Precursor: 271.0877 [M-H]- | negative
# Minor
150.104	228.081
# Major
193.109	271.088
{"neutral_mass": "272.0943", "candidate_formulas": "C10H16N4O3S (+2.4 ppm), C8H18F2N4S2 (+3.2 ppm), C8H21N2O4PS (-3.6 ppm), C9H19Cl2FN4 (-7.7 ppm), C10H19ClF2N2S (+8.9 ppm); 31 CHNOPSFCl formulas within 10 ppm", "formula": "C10H16N4O3S", "fragments": "193.109 C9H13N4O-", "rdbe": "5", "smiles": "N1(S(C)(=O)=O)CCCC(c2cc(C(N)=O)[nH]n2)C1", "instrument": "Bruker timsTOF Pro 2", "collision_energy": "20 eV", "ccs": "159.0"}
